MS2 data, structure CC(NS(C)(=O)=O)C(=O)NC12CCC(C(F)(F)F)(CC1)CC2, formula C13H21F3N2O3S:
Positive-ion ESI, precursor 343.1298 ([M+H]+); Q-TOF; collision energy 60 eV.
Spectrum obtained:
mass=95.030, height=23; mass=109.046, height=14; mass=115.036, height=100; mass=129.052, height=9; mass=135.043, height=78 C6H6F3+; mass=137.077, height=7; mass=149.058, height=8 C7H8F3+; mass=177.089, height=12 C9H12F3+
